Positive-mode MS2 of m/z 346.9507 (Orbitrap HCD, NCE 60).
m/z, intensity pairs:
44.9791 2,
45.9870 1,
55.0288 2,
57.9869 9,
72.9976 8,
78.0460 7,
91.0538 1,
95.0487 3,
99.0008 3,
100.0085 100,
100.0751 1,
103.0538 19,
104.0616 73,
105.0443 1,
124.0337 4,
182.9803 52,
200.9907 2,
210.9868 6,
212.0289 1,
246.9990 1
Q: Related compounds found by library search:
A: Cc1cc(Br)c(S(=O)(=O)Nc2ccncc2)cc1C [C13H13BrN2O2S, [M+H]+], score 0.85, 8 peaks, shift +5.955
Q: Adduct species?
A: [M+H]+
Q: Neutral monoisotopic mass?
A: 345.9445
Q: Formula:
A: C11H11BrN2O2S2
Q: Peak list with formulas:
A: 182.9803 C8H8Br+, 104.0616 C8H8+, 100.0085 C3H4N2S+
Q: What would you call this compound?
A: 4-bromo-2,5-dimethyl-N-(1,3-thiazol-2-yl)benzenesulfonamide
Q: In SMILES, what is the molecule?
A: Cc1cc(S(=O)(=O)Nc2nccs2)c(C)cc1Br
